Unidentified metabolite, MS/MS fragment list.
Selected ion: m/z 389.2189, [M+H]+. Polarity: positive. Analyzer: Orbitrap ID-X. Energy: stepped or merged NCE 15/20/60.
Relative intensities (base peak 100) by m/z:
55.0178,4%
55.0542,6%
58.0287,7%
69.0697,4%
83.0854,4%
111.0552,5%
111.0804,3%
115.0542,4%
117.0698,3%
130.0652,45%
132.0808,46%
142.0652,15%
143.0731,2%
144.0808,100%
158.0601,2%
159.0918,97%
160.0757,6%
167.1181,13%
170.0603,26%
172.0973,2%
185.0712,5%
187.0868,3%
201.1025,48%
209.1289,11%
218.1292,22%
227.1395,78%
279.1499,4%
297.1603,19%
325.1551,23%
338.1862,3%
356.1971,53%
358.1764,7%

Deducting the [M+H]+ adduct from the precursor gives 389.2189 - 1.0073 = 388.2116 Da.
Considering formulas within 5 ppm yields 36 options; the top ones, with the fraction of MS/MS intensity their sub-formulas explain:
C13H28N10O2S -0.3 ppm, 84%
C20H28N4O4 +1.5 ppm, 96%
C18H30F2N4OS +2.0 ppm, 79%
C14H29N8O3P +4.1 ppm, 73%
C18H25FN8O -4.9 ppm, 71%
Formula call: C20H28N4O4 | +1.5 ppm | RDBE 9
Interpreting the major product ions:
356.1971 C20H26N3O3+, loss of H3NO
325.1551 C19H21N2O3+, loss of CH8N2O
227.1395 C11H19N2O3+, loss of C9H10N2O
201.1025 C12H13N2O+, loss of C8H16N2O3
170.0603 C11H8NO+, loss of C9H21N3O3
159.0918 C10H11N2+, loss of C10H18N2O4; tryptophan immonium
144.0808 C10H10N+, loss of C10H19N3O4
132.0808 C9H10N+, loss of C11H19N3O4
130.0652 C9H8N+, loss of C11H21N3O4; indolylmethyl (quinolinium)
Structural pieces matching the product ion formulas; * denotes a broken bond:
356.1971 *C(=O)CC(CC(C)C)C(=O)NC(Cc1c[nH]c2ccccc12)C(=O)NC
325.1551 *C(=O)CC(CC(C)C)C(=O)NC(Cc1c[nH]c2ccccc12)C(*)=O
227.1395 *C(=O)CC(CC(C)C)C(=O)NC(*)C(=O)NC
201.1025 *C(Cc1c[nH]c2ccccc12)C(=O)NC
Can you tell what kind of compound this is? Organic acids and derivatives > Carboxylic acids and derivatives > Amino acids, peptides, and analogues
Taken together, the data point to Ilomastat (C20H28N4O4; c1ccc2c(CC(NC(=O)C(CC(=O)NO)CC(C)C)C(=O)NC)c[nH]c2c1).
